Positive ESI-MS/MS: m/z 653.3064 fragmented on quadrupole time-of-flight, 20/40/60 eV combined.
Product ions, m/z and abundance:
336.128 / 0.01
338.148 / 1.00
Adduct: [2M+Na]+
Neutral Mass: 315.1583
Formula: C17H21N3O3
